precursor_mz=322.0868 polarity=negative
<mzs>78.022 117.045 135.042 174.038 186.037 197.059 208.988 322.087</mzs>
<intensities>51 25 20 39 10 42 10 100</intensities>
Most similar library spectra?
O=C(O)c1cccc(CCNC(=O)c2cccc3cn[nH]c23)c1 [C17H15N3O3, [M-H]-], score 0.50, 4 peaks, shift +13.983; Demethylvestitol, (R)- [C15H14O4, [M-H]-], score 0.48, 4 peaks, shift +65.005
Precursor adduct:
[M-H]-
State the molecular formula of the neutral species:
C15H13N7S
Assign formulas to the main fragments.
186.037 C11H8NS-, 174.038 C10H8NS-, 135.042 C4H3N6-
What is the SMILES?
c1ccc(-c2csc(CCNc3ccc4nnnn4n3)n2)cc1
Instrument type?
Orbitrap ID-X
CE:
NCE 20
